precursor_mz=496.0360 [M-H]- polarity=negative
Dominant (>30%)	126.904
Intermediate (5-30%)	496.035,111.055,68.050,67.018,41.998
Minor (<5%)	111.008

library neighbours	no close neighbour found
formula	C19H20IN3O5
fragments	126.904 I-; 111.055 C5H7N2O-; 41.998 CNO-
smiles	O=C(c1cc(I)ccc1NC(=O)c1ccco1)N1CCN(C(=O)OCC)CC1
instrument	Orbitrap ID-X
collision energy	stepped or merged NCE 20/45/60
